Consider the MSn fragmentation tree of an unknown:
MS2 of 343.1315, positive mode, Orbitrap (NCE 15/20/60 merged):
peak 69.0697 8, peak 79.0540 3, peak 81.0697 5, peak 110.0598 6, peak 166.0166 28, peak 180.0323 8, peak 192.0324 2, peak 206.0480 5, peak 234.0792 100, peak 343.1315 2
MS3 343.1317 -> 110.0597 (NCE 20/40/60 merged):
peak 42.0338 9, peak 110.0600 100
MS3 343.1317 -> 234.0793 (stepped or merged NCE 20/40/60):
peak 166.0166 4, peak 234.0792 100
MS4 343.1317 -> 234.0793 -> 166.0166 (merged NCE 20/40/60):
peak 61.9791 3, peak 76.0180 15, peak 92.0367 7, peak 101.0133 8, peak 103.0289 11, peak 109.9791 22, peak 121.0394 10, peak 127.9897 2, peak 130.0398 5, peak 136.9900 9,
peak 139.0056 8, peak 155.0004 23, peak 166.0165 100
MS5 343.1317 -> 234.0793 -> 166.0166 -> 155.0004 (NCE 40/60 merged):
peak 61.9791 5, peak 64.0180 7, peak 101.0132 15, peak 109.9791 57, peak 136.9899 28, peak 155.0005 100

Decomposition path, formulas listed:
C18H20ClN4O+ -(C12H12ClN3)-> C6H8NO+
C18H20ClN4O+ -(C6H7NO)-> C12H13ClN3+ -(C5H8)-> C7H5ClN3+
Precursor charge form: [M+H]+
Molecular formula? C18H19ClN4O
Best-matching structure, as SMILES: Cc1cc(OCC2CCN(c3ncc(C#N)cc3Cl)CC2)ccn1
